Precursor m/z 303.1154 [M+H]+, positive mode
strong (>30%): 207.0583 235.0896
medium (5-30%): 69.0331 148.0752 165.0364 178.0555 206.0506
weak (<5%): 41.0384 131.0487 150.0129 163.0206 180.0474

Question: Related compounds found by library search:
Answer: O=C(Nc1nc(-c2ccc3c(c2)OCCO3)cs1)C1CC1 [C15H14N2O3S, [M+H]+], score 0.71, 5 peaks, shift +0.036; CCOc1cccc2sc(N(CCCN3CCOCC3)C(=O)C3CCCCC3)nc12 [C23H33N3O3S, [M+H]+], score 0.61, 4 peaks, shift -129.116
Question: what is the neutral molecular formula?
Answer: C16H18N2O2S
Question: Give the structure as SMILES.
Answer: CCOc1ccc(-c2nc(NC(=O)C3CC3)sc2C)cc1
Question: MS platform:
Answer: Orbitrap ID-X
Question: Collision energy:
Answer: 60% (normalized)
